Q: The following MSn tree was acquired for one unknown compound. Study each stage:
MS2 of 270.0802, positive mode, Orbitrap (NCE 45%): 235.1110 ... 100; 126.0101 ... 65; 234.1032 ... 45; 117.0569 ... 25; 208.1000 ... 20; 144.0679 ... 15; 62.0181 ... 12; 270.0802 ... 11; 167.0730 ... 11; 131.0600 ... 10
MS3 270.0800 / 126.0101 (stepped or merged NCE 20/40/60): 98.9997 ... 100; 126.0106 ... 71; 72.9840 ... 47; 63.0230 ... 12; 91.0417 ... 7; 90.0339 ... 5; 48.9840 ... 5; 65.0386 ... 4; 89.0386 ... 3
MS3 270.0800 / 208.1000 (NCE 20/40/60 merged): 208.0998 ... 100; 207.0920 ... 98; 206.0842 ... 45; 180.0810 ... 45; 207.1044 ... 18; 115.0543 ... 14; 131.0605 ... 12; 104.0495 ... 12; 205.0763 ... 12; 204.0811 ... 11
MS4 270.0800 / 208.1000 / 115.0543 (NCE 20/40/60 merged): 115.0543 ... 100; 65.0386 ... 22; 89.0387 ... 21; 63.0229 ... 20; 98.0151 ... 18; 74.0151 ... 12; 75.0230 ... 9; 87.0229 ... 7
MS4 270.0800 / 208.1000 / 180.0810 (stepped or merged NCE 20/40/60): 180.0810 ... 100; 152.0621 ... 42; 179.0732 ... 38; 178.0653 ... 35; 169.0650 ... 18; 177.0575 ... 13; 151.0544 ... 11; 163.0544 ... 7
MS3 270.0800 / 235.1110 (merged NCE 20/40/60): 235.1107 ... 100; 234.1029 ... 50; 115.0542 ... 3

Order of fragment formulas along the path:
C15H13ClN3+, minus C9H8N2 gives C6H5ClN+
C15H13ClN3+, minus Cl gives C15H13N3+
1. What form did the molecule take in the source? [M+H]+
2. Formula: C15H12ClN3
3. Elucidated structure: Clc1ccc(Nc2cccc(-c3cn[nH]c3)c2)cc1
4. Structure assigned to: GKI-1
